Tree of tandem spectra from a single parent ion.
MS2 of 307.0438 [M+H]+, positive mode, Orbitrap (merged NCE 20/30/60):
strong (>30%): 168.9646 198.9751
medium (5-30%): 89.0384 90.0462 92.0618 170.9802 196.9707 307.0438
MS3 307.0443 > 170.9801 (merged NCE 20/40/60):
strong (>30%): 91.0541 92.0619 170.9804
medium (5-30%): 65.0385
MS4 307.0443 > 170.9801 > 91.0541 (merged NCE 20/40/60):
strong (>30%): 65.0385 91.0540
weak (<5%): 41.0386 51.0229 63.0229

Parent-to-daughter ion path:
C14H16BrN2O+ -(C7H8N2O)-> C7H8Br+ -(BrH)-> C7H7+
What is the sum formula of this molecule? C14H15BrN2O
Elucidated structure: COc1ccc(Br)cc1CNCc1ccncc1
